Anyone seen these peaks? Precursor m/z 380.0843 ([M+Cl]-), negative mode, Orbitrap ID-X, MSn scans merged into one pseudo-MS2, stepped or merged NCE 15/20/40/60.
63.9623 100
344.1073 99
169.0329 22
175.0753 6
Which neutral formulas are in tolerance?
C17H19N3O3S (+0.5 ppm), C25H15NO (-1.3 ppm), C10H25ClN5O2PS (-1.8 ppm); 37 CHNOPSFCl formulas within 5 ppm
Which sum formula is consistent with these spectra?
C17H19N3O3S
Molecular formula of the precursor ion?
C17H19ClN3O3S-
Canonical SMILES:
Cc1cccc(CS(=O)(=O)NCc2ccc(-c3ccnn3C)o2)c1
